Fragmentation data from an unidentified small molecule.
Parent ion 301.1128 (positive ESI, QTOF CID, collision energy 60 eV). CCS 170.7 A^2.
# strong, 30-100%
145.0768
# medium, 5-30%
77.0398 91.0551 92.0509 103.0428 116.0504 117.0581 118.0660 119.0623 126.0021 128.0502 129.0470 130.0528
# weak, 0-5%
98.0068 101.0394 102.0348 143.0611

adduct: [M+H]+
formula: C15H16N4OS
groups: amide, benzene ring, imidazole, thiazole
smiles: Cc1nc(C(=O)N(C)Cc2nc3ccccc3n2C)cs1
name: N,2-dimethyl-N-[(1-methyl-1H-1,3-benzodiazol-2-yl)methyl]-1,3-thiazole-4-carboxamide
